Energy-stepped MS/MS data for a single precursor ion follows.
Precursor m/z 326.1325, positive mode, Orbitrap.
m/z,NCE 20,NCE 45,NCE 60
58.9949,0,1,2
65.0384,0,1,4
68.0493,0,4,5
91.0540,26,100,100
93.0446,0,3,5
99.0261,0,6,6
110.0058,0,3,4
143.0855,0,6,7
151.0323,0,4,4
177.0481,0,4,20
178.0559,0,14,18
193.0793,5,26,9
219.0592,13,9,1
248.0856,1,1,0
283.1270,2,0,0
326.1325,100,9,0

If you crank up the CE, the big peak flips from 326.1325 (C18H20N3OS+) to 91.0540 (C7H7+).
ADDUCT	[M+H]+
FRAGMENTS	219.0592 C11H11N2OS+; 193.0793 C10H13N2S+; 178.0559 C9H10N2S+; 177.0481 C9H9N2S+; 91.0540 C7H7+
FORMULA	C18H19N3OS
NAME	N-BENZYL-4-(PROPAN-2-YL)-2-(1H-PYRROL-1-YL)-1,3-THIAZOLE-5-CARBOXAMIDE
SMILES	CC(C)c1nc(-n2cccc2)sc1C(=O)NCc1ccccc1
